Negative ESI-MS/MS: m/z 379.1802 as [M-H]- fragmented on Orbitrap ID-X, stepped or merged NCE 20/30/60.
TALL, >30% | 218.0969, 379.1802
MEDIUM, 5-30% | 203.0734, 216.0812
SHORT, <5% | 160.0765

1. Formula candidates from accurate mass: C16H30F2N4S2 (-1.4 ppm), C18H31ClF2N2S (+2.7 ppm), C26H24N2O (-3.6 ppm), C18H25FN4O4 (+3.9 ppm), C18H26ClFN6 (-4.4 ppm); 30 CHNOPSFCl formulas within 5 ppm
2. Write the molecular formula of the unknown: C26H24N2O
3. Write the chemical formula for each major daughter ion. 218.0969 C16H12N-; 216.0812 C16H10N-; 203.0734 C15H9N-
4. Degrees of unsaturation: 16
5. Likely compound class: Organoheterocyclic compounds > Quinolines and derivatives > Phenylquinolines
6. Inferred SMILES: CCC(NC(=O)c1c(C)c(-c2ccccc2)nc2ccccc12)c1ccccc1
